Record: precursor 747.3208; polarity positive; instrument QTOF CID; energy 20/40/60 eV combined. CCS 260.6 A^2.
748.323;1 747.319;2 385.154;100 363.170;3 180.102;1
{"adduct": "[2M+Na]+", "neutral_mass": "362.1642", "formula": "C19H23FN2O4", "smiles": "CCOc1cc(F)ccc1NC(=O)C(C)N1C(=O)C2CCCCC2C1=O", "name": "2-(1,3-dioxo-octahydro-1H-isoindol-2-yl)-N-(2-ethoxy-4-fluorophenyl)propanamide"}
